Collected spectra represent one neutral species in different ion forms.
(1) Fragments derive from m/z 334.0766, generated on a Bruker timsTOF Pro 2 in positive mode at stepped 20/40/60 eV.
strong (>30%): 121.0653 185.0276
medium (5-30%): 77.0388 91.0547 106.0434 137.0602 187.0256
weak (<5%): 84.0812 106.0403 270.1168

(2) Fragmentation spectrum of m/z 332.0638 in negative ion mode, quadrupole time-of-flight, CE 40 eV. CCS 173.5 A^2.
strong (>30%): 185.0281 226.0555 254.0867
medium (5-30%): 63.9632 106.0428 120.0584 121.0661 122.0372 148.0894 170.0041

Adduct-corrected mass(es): 333.0693 from 334.0766 as [M+H]+, 333.0711 from 332.0638 as [M-H]-.
1. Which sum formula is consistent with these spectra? C13H19NO5S2
2. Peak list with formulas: from the [M+H]+ precursor, 185.0276 C8H9O3S+; 121.0653 C8H9O+; 106.0434 C4H10OS+; 91.0547 C7H7+; 77.0388 C6H5+
3. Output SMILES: COc1ccc(S(=O)(=O)NC2CS(=O)(=O)C2(C)C)c(C)c1
